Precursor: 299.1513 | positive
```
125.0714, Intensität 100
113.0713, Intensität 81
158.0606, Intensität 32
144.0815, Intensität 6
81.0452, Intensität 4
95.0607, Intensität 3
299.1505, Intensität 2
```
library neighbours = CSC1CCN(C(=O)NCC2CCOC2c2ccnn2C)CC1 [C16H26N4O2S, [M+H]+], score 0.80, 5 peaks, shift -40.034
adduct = [M+H]+
formula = C16H18N4O2
precursor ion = C16H19N4O2+
fragments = 158.0606 C10H8NO+; 125.0714 C6H9N2O+; 113.0713 C5H9N2O+; 81.0452 C4H5N2+
smiles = Cc1ccc2cc(C(=O)NCc3cnn(CCO)c3)[nH]c2c1
instrument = Bruker timsTOF Pro 2
collision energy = 20 eV
